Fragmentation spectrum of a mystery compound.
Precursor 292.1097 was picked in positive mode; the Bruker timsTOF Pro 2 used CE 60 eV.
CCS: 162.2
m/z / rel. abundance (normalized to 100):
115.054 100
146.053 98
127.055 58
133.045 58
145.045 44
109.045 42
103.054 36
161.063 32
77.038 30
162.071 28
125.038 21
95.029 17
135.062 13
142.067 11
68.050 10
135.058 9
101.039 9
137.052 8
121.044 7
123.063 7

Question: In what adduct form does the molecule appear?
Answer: [M+H]+
Question: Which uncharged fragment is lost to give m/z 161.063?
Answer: C4H7N2O3
Question: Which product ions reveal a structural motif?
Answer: 109.045 = fluorobenzyl; 77.038 = phenyl
Question: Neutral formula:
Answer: C14H14FN3O3
Question: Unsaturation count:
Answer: 9
Question: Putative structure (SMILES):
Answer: Cc1nc(C(=O)N2CC(O)CC2c2ccc(F)cc2)no1
